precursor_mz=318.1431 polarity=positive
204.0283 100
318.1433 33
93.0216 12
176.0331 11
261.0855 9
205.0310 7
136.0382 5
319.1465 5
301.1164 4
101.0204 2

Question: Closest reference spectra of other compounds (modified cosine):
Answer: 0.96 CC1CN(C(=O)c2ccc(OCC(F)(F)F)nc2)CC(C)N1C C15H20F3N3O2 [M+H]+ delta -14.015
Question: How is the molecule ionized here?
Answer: [M+H]+
Question: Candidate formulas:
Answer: C9H16FN9O3 (-0.6 ppm), C14H18F3N3O2 (+2.2 ppm), C17H17F2N3O (+5.8 ppm), C12H26F2NO2PS (-10.0 ppm); 40 CHNOPSFCl formulas within 10 ppm
Question: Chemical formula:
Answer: C14H18F3N3O2
Question: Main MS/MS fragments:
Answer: 301.1164 C14H16F3N2O2+; 261.0855 C11H12F3N2O2+; 204.0283 C8H5F3NO2+; 176.0331 C7H5F3NO+; 136.0382 C7H6NO2+
Question: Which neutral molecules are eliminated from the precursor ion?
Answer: H3N (ammonia) to 301.1164
Question: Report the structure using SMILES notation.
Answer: CC1CN(C(=O)c2ccc(OCC(F)(F)F)nc2)CC(C)N1
Question: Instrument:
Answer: Bruker timsTOF Pro 2
Question: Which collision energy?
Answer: 20/40/60 eV combined
Question: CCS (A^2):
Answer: 179.7
